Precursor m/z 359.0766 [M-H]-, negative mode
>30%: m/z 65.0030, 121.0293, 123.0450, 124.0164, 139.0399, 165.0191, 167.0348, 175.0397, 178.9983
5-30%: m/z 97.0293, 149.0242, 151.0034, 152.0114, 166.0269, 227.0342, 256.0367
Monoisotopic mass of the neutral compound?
360.0845
From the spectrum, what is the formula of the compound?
C18H16O8
What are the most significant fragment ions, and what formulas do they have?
165.0191 C8H5O4-, 139.0399 C7H7O3-, 124.0164 C6H4O3-
Predicted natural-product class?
Shikimates and Phenylpropanoids; Flavonoids; Dihydroflavonols
Name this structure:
3-O-acetylpadmatin
Any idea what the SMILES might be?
COc1cc(O)c2c(c1)OC(c1ccc(O)c(O)c1)C(OC(C)=O)C2=O
Which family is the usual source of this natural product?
Asteraceae
Which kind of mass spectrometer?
Orbitrap ID-X
Energy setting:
NCE 60
